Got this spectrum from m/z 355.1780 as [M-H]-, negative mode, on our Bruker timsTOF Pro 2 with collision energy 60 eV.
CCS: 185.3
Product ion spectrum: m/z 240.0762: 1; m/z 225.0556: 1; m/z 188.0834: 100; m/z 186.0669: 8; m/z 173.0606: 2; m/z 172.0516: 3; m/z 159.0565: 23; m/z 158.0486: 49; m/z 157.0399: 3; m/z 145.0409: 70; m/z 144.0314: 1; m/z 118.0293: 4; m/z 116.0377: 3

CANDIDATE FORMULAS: C19H24N4O3 (+1.2 ppm), C11H28N6O5S (+3.1 ppm), C15H28F3N2O2P (+3.4 ppm), C10H29N8O2PS (-5.3 ppm); 51 CHNOPSFCl formulas within 10 ppm
FORMULA: C19H24N4O3
FRAGMENTS: 188.0834 C10H10N3O-, 186.0669 C10H8N3O-, 159.0565 C9H7N2O-, 158.0486 C9H6N2O-, 145.0409 C8H5N2O-
GROUPS: amide; benzene ring; piperidine; pyrimidine
NAME: N-methyl-N-[(4-oxo-3,4-dihydroquinazolin-2-yl)methyl]-1-propanoylpiperidine-3-carboxamide
SMILES: CCC(=O)N1CCCC(C(=O)N(C)Cc2nc3ccccc3c(=O)[nH]2)C1
